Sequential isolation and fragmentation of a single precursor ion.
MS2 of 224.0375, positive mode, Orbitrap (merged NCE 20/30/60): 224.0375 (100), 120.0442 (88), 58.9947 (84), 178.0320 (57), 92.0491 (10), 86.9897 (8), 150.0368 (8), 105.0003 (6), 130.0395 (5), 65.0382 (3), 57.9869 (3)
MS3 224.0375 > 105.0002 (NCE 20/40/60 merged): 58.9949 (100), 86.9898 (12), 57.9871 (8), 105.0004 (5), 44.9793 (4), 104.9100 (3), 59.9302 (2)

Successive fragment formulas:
C10H10NO3S+ -(C7H5NO)-> C3H5O2S+
Adduct: [M+H]+
Which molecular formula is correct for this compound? C10H9NO3S
Predicted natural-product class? Alkaloids > Serine alkaloids > Thiazole alkaloids
Q: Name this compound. Dihydroaeruginoic acid
Annotation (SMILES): OC(=O)C1CSC(c2ccccc2O)=N1
Detected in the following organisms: Zymoseptoria tritici, Septoria tritici
